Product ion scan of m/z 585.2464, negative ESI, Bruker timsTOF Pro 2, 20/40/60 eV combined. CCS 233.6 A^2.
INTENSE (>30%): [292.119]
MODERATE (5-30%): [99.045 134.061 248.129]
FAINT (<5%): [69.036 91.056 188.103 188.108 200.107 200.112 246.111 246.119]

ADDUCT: [2M-H]-
FORMULA: C15H19NO5
SMILES: Cc1c(C(=O)O)cccc1C(=O)NCC1(CO)CCOC1
